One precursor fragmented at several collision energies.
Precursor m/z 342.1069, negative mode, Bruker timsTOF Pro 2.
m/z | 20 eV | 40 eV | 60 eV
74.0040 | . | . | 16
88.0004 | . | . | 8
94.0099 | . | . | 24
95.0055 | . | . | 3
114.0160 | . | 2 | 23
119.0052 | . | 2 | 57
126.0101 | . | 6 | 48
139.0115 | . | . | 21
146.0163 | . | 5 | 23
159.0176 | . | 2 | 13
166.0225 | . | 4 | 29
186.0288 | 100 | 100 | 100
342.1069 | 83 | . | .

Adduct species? [M-H]-
Candidate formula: C15H16F3N3O3
What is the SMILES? N#Cc1nc(NCC(C(=O)O)C2CCOCC2)ccc1C(F)(F)F
